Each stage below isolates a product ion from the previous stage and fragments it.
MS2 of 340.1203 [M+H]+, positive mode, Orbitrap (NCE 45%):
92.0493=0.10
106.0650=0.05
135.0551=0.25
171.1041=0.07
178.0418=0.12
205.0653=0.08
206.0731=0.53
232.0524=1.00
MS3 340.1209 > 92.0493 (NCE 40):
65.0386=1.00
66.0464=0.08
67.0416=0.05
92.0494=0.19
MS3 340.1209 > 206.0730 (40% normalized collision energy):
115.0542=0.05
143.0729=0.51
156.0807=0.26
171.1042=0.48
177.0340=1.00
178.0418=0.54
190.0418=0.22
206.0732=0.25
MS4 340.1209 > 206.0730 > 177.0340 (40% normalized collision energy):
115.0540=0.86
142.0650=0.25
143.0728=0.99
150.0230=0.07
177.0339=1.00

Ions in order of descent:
C19H19ClN3O+ -(C13H13ClN2O)-> C6H6N+
C19H19ClN3O+ -(C7H6N2O)-> C12H13ClN+ -(C2H5)-> C10H8ClN+
{"formula": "C19H18ClN3O", "smiles": "CCn1cc(-c2ccc(Cl)cc2)cc1C(=O)NCc1cccnc1", "name": "4-(4-CHLOROPHENYL)-1-ETHYL-N-[(PYRIDIN-3-YL)METHYL]-1H-PYRROLE-2-CARBOXAMIDE"}
